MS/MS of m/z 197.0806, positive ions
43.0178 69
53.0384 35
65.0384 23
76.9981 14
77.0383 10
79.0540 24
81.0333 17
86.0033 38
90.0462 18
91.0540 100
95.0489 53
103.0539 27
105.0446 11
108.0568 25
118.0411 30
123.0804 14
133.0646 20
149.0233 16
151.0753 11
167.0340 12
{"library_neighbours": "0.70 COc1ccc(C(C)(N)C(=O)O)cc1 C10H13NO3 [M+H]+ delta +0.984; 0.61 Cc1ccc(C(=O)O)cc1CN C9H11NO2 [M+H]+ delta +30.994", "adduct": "[M+H]+", "neutral_mass": "196.0736", "formula": "C10H12O4", "class": "Organooxygen compounds / Carbonyl compounds", "np_class": "Polyketides > Phloroglucinols > Acyl phloroglucinols", "smiles": "COc1cc(O)c(C(C)=O)c(OC)c1", "name": "Xanthoxylin", "reported_from": "Croton nepetifolius, Sebastiania schottiana, Zanthoxylum piasezkii and others", "instrument": "Orbitrap ID-X", "collision_energy": "60% (normalized)"}
